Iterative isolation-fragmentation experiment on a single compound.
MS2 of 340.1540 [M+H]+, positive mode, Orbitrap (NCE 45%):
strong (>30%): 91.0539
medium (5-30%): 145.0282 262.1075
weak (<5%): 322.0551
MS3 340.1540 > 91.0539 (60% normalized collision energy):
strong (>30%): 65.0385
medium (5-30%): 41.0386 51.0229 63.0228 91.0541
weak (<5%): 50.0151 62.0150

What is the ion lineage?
C20H22NO4+ -(C13H15NO4)-> C7H7+
Formula: C20H21NO4
Smiles: CCOC(=O)COc1cccc2c1CCN(Cc1ccccc1)C2=O
